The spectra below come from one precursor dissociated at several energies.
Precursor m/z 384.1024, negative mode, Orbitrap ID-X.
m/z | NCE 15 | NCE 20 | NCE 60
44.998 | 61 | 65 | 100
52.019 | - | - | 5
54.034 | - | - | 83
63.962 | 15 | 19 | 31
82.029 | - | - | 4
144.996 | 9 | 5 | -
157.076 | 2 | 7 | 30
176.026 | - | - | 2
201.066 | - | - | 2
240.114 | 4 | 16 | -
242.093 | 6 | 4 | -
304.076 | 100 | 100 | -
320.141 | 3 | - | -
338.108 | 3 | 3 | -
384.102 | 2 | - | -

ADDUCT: [M-H]-
FRAGMENTS: 304.076 C14H14N3O3S-, 240.114 C14H14N3O-, 63.962 O2S-, 54.034 C3H4N-
FORMULA: C19H19N3O4S
SMILES: Cn1nc(-c2ccccc2)cc1C(=O)N1CC(S(=O)(=O)Cc2ccco2)C1
